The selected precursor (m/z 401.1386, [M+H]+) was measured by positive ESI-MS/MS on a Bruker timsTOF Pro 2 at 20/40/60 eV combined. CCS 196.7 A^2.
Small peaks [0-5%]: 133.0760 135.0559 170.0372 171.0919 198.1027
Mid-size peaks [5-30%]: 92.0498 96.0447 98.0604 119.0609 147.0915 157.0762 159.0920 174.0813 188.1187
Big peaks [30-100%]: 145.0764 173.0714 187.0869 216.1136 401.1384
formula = C20H21ClN4O3
precursor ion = C20H22ClN4O3+
smiles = COc1ccc(Cl)cc1NC(=O)CN(C)Cc1cc(=O)n2cccc(C)c2n1
name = N-(5-chloro-2-methoxyphenyl)-2-[methyl({9-methyl-4-oxo-4H-pyrido[1,2-a]pyrimidin-2-yl}methyl)amino]acetamide
